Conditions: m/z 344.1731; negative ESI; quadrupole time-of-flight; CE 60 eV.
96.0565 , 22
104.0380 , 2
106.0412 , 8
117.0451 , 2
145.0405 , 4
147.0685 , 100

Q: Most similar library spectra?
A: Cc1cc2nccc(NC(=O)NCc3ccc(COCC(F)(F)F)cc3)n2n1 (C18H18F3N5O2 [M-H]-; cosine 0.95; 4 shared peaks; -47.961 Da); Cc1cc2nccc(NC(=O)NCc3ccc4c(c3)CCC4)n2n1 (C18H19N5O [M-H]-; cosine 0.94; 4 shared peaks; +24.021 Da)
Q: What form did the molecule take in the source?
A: [M-H]-
Q: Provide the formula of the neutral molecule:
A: C17H23N5O3
Q: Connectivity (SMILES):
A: Cc1cc2nccc(NC(=O)N3CC(C)OC4(CCOCC4)C3)n2n1
Q: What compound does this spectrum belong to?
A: 2-methyl-N-{2-methylpyrazolo[1,5-a]pyrimidin-7-yl}-1,9-dioxa-4-azaspiro[5.5]undecane-4-carboxamide
